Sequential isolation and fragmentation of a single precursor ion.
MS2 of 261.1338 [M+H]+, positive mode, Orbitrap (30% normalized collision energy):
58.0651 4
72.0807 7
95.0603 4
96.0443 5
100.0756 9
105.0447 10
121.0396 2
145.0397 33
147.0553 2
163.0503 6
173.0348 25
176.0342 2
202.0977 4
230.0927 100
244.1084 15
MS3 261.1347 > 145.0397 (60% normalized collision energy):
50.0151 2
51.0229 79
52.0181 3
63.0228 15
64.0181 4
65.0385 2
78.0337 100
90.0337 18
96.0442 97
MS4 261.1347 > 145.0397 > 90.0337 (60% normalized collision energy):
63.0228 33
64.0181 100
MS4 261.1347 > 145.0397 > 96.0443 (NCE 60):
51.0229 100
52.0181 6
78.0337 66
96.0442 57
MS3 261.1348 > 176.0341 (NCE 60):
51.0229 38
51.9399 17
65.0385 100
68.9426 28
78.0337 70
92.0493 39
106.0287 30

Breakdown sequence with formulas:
C13H17N4O2+ -(C5H12N2O)-> C8H5N2O+ -(C2HNO)-> C6H4N+
formula: C13H16N4O2
smiles: c1ccc(-c2cc(C(=O)NCC(C)NC)on2)nc1
